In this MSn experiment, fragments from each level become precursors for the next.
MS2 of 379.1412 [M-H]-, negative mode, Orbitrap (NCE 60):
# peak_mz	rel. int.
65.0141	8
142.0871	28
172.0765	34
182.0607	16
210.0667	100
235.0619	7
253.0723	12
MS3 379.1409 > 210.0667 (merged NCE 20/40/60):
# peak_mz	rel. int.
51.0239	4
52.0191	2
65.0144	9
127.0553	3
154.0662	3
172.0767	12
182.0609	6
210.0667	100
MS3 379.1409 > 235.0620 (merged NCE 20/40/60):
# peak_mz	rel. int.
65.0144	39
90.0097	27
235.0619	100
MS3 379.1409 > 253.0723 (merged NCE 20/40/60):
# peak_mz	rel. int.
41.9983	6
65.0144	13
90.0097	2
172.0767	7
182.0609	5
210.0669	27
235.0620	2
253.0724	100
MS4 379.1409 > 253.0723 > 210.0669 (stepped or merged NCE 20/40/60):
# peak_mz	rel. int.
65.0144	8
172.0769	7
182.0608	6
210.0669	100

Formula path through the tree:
C20H19N4O4- -(C8H11NO3)-> C12H8N3O-
C20H19N4O4- -(C7H12O3)-> C13H7N4O-
C20H19N4O4- -(C7H10O2)-> C13H9N4O2- -(CHNO)-> C12H8N3O-
Question: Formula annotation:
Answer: C20H20N4O4
Question: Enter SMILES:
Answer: O=C(NC1CCCCC1C(=O)O)c1c[nH]n2c(=O)cc(-c3ccccc3)nc12
